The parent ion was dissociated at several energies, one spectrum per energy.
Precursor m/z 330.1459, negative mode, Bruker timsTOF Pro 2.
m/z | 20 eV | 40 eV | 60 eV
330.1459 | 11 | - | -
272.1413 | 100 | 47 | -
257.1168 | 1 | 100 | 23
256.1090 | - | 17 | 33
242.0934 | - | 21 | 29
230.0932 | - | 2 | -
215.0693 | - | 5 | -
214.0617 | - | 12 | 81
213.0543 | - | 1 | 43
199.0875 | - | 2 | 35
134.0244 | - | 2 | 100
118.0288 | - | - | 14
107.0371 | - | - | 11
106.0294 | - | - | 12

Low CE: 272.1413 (C15H18N3O2-) most intense. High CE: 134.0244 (C7H4NO2-) most intense.
{"adduct": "[M-H]-", "formula": "C17H21N3O4", "smiles": "Cc1nn(C(C)C)cc1C(=O)N(C)c1ccc(OCC(=O)O)cc1"}
